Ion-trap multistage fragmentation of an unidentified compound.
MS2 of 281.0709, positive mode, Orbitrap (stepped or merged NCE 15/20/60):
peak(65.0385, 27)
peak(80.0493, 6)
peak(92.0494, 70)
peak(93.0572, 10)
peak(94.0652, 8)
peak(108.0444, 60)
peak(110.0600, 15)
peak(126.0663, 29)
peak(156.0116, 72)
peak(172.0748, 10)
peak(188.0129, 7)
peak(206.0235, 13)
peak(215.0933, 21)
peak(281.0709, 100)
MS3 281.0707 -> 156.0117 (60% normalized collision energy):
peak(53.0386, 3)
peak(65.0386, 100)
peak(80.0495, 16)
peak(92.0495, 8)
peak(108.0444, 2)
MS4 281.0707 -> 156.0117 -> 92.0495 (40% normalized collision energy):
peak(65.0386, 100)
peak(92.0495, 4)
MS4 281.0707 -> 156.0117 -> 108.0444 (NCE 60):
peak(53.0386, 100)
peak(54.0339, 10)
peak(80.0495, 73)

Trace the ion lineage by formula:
C11H13N4O3S+ -(C5H7N3O)-> C6H6NO2S+ -(O2S)-> C6H6N+
C11H13N4O3S+ -(C5H7N3O)-> C6H6NO2S+ -(OS)-> C6H6NO+
Adduct: [M+H]+
Formula: C11H12N4O3S
Name: sulfameter
Smiles: COc1cnc(NS(=O)(=O)c2ccc(N)cc2)nc1
